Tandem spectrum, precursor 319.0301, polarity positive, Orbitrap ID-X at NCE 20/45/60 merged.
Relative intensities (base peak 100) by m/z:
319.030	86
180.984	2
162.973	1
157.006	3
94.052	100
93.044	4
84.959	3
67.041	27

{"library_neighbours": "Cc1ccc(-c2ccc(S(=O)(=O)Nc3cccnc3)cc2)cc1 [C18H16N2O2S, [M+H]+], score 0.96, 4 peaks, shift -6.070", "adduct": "[M+H]+", "formula": "C15H11ClN2O2S", "fragments": "94.052 C5H6N2+; 93.044 C5H5N2+", "smiles": "O=S(=O)(Nc1cccnc1)c1ccc(Cl)c2ccccc12"}
